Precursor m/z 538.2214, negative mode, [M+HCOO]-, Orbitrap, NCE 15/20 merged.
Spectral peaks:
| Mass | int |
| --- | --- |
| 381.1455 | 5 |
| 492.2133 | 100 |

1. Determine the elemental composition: C28H27N7O2
2. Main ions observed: 492.2133 C28H26N7O2-; 381.1455 C22H17N6O-
3. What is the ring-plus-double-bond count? 19
4. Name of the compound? JNK-IN-7
5. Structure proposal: c1cc(NC(=O)C=CCN(C)C)cc(C(=O)Nc2ccc(Nc3nccc(-c4cccnc4)n3)cc2)c1
